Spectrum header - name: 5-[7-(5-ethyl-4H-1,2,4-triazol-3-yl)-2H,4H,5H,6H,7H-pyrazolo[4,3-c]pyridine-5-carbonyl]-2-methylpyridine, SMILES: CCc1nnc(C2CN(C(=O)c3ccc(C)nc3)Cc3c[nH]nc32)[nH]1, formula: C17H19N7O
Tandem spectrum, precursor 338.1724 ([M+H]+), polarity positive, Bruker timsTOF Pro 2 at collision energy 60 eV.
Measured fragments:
peak 80.050 / 116 <C5H6N+> | peak 92.050 / 999 <C6H6N+> | peak 105.045 / 276 <C6H5N2+> | peak 118.055 / 120 <C7H6N2+> | peak 119.061 / 210 <C7H7N2+> | peak 130.041 / 157 <C7H4N3+> | peak 159.080 / 213 | peak 174.103 / 132 | peak 175.099 / 458 <C9H11N4+> | peak 185.083 / 104 <C10H9N4+> | peak 202.110 / 417 <C10H12N5+>
Ion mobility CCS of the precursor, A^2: 180.9
